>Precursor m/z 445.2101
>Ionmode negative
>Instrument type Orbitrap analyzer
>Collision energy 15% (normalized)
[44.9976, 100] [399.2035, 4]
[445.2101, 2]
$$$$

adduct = [M+HCOO]-
candidate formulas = C20H36Cl2F2O (+1.9 ppm), C19H33N2O5P (-2.0 ppm), C21H28N4O4 (+2.1 ppm); 40 CHNOPSFCl formulas within 5 ppm
formula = C21H28N4O4
fragments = 399.2035 C21H27N4O4-
groups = amide, methoxy, benzene ring, piperidine, pyrimidine
smiles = COc1cc(CNC(=O)CC2CCN(c3ccnc(OC)n3)CC2)cc(OC)c1
name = N-[(3,5-DIMETHOXYPHENYL)METHYL]-2-[1-(2-METHOXYPYRIMIDIN-4-YL)PIPERIDIN-4-YL]ACETAMIDE
